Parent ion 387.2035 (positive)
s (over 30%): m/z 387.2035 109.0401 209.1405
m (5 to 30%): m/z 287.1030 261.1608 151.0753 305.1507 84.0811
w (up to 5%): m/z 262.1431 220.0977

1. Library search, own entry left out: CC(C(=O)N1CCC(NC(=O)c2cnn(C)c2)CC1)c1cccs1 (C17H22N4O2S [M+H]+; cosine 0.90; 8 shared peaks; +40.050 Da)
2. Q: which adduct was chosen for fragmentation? [M+H]+
3. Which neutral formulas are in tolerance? C13H26N10O2S (+0.3 ppm), C20H26N4O4 (+2.1 ppm), C18H28F2N4OS (+2.7 ppm), C23H28ClFN2 (+9.6 ppm); 78 CHNOPSFCl formulas within 10 ppm
4. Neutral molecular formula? C20H26N4O4
5. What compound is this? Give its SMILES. COc1ccc(CC(=O)N2CCC(NC(=O)c3cnn(C)c3)CC2)cc1OC
6. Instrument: Bruker timsTOF Pro 2
7. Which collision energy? 20 eV
8. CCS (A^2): 197.6
